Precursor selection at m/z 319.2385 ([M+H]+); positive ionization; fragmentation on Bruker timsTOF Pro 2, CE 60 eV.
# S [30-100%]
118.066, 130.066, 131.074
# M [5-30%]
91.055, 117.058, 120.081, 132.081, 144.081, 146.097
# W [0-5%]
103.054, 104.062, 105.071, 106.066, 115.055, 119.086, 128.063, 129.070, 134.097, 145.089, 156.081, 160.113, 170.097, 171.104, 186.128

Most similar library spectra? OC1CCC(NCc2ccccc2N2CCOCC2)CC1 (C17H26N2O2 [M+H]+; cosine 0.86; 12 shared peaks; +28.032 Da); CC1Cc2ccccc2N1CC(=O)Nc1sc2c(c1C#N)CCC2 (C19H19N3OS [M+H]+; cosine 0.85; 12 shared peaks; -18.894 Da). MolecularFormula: C19H30N2O2. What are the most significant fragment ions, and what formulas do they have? 131.074 C9H9N+, 130.066 C9H8N+, 118.066 C8H8N+. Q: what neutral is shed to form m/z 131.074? C10H22NO2. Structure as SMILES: CC1CN(c2ccccc2CNC2CCCC2CO)CC(C)O1.
